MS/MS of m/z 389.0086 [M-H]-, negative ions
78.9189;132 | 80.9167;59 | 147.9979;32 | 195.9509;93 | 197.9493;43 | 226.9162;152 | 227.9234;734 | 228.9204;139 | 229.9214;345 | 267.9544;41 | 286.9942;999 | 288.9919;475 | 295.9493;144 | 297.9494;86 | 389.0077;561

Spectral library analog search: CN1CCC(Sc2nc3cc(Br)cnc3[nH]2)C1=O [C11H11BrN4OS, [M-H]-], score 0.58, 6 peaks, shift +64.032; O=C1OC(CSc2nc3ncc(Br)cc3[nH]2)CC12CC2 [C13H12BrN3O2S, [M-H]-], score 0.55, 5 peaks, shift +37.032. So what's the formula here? C16H15BrN4OS. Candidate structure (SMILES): CCC(Sc1nc2cc(Br)cnc2[nH]1)C(=O)Nc1ccccc1. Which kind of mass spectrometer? Bruker timsTOF Pro 2. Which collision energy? 20/40/60 eV combined. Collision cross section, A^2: 182.4.
